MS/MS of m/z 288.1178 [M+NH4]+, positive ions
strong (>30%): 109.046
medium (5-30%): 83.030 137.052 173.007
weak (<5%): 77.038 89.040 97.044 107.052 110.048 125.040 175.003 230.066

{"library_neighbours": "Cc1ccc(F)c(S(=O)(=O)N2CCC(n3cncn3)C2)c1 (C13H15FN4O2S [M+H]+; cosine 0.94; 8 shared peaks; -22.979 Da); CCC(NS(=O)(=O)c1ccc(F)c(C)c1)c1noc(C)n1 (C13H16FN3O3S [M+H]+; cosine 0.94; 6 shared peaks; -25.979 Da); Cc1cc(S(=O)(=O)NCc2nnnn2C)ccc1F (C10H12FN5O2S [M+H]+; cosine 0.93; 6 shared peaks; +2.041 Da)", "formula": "C12H15FN2O2S", "fragments": "230.066 C10H13FNO2S+; 173.007 C7H6FO2S+; 109.046 C7H6F+", "diagnostic_ions": "109.046 = fluorobenzyl", "smiles": "CCC(CC#N)NS(=O)(=O)c1c(C)cccc1F", "instrument": "Bruker timsTOF Pro 2", "collision_energy": "40 eV", "ccs": "164.1"}
